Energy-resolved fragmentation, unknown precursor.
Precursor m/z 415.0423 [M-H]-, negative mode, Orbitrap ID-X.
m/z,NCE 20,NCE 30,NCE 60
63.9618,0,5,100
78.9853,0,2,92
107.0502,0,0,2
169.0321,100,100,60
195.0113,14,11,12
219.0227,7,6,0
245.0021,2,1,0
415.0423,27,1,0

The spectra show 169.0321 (C8H9O2S-) as the strongest signal at low energy, with 63.9618 (O2S-) taking its place at high energy.
What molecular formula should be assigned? C19H16N2O5S2. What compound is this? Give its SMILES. Cc1ccc(S(=O)(=O)CC(=O)Nc2nc(-c3ccc4c(c3)OCO4)cs2)cc1.
